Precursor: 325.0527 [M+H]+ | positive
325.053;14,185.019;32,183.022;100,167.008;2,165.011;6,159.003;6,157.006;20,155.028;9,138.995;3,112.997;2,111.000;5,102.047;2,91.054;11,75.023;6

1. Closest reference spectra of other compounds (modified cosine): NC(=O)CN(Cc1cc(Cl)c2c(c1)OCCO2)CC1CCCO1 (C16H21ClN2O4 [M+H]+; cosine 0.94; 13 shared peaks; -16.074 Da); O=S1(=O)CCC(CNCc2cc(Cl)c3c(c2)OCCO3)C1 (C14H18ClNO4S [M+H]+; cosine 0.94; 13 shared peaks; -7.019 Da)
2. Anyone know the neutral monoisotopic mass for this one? 324.0448
3. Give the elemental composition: C13H13ClN4O2S
4. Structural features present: thioether, benzene ring, pyrimidine, aryl chloride
5. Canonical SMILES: Nc1cc(N)nc(SCc2cc(Cl)c3c(c2)OCCO3)n1
6. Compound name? 2-{[(8-chloro-2,3-dihydro-1,4-benzodioxin-6-yl)methyl]sulfanyl}pyrimidine-4,6-diamine
7. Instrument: Bruker timsTOF Pro 2
8. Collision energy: 20/40/60 eV combined
9. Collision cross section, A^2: 170.3
